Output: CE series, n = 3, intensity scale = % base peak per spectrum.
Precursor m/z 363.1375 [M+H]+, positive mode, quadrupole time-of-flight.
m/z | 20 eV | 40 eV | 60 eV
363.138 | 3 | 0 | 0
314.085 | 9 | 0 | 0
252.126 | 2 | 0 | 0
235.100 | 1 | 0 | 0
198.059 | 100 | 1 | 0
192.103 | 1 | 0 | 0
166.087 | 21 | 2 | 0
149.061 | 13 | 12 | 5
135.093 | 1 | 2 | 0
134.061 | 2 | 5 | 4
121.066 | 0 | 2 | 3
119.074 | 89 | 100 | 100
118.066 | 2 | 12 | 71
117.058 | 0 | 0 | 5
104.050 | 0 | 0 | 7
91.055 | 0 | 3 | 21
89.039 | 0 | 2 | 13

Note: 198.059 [C9H12NO2S+] is the top peak at low CE, replaced by 119.074 [C8H9N+] once the energy is high.
Determine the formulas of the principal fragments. 198.059 C9H12NO2S+, 166.087 C9H12NO2+, 149.061 C9H9O2+, 119.074 C8H9N+, 118.066 C8H8N+, 91.055 C7H7+, 89.039 C7H5+
Neutral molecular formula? C18H22N2O4S
Output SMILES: COCc1cccc(C(=O)NC(C)c2ccccc2NS(C)(=O)=O)c1
